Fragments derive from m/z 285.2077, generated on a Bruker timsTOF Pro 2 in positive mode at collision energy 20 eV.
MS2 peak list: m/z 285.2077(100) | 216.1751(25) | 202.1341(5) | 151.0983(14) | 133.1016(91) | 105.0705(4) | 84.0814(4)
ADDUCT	[M+H]+
FORMULA	C17H24N4
DIAGNOSTIC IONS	84.0814 = tetrahydropyridinium (piperidine type)
SMILES	CC(C)c1ccc(CN2CCCCC2c2nc[nH]n2)cc1
